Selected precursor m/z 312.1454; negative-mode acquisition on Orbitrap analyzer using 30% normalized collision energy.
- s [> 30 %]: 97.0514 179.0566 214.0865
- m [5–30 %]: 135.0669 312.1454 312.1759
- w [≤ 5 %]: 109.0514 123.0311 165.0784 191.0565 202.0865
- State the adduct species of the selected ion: [M-H]-
- Which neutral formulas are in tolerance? C11H20ClN9 (-1.1 ppm), C13H23ClF3N3 (-1.9 ppm), C9H24FN7S2 (+2.6 ppm), C12H24FNO7 (-3.2 ppm), C16H19N5O2 (-3.8 ppm); 14 CHNOPSFCl formulas within 5 ppm
- Candidate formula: C16H19N5O2
- Note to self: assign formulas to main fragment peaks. 214.0865 C13H12NO2-, 179.0566 C7H7N4O2-, 97.0514 C3H5N4-
- What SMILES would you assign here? CCc1ccccc1N1CC(C(=O)Nc2n[nH]c(C)n2)CC1=O
